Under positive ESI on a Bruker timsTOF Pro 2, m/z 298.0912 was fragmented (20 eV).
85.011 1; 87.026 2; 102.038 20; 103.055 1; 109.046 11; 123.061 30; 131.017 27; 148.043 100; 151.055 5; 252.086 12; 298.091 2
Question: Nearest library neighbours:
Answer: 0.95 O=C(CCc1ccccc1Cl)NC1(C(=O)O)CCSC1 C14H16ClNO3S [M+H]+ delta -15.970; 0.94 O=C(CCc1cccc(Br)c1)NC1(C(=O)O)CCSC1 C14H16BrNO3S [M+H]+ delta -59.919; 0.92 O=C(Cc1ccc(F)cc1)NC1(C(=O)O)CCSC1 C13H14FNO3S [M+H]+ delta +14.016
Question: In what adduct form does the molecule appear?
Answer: [M+H]+
Question: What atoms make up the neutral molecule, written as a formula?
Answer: C14H16FNO3S
Question: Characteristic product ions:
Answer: 109.046 = fluorobenzyl
Question: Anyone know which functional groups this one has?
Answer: carboxylic acid; amide; thioether; benzene ring; aryl fluoride
Question: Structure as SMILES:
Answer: O=C(CCc1ccc(F)cc1)NC1(C(=O)O)CCSC1
